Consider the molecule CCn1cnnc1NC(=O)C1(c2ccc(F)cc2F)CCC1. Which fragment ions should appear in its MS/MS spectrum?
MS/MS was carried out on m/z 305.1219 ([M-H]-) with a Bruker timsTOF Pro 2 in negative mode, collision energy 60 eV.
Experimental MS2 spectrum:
Intense, >30% at m/z 162.035 229.054 [C11H6FN4O-].
Moderate, 5-30% at m/z 109.017 [C3HN4O-] 134.039 142.029 187.032 109.022 145.046 [C10H6F-] 201.058 135.052 159.036.
Faint, <5% at m/z 173.039 202.054 173.052 185.050.
